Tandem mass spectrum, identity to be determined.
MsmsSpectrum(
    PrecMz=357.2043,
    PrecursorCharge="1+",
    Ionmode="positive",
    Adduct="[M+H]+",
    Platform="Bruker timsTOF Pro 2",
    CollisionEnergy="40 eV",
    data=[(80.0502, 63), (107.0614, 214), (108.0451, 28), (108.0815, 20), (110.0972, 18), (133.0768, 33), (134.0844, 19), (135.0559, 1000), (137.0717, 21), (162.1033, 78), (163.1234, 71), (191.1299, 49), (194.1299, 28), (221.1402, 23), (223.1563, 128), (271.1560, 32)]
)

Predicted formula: C18H24N6O2. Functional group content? amide; methoxy; pyrrolidine; pyrimidine. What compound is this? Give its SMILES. CCc1ncncc1C(=O)N1CC(c2nc(COC)n[nH]2)C(C2CC2)C1.
